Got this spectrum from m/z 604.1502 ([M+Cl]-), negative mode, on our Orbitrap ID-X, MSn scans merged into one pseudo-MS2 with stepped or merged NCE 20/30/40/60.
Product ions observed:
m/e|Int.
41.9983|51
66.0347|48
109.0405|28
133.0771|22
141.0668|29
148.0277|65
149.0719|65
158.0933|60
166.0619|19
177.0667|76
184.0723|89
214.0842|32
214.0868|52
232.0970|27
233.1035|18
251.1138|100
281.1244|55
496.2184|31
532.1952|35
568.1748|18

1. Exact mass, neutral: 569.1808
2. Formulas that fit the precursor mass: C25H33Cl2N5O6 (0.0 ppm), C24H32F4NO8P (+1.1 ppm), C22H29F5N5O5P (-3.2 ppm), C27H26ClF6N5 (+4.8 ppm); 280 CHNOPSFCl formulas within 5 ppm
3. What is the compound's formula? C25H33Cl2N5O6
4. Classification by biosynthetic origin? Amino acids and Peptides / Oligopeptides
5. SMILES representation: CCC1NC(=O)C2C(Cl)C(Cl)CN2C(=O)C(CC)NC(=O)CC(c2ccccc2)NC(=O)C(CO)NC1=O
6. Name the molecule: actinc
7. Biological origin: Aster tataricus
